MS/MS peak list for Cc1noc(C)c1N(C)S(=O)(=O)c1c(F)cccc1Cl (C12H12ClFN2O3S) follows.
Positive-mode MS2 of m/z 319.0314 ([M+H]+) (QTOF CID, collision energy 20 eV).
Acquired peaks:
68.0499[3] C4H6N+
83.0606[6] C4H7N2+
100.0398[5]
109.0765[5] C6H9N2+
125.0716[19]
126.0796[100] C6H10N2O+
144.9855[3]
148.0068[8]
176.9574[15] C6H3ClFOS+
192.9526[36] C6H3ClFO2S+
213.0591[3]
278.0045[15]
319.0301[9] C12H13ClFN2O3S+
Collision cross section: 160.6
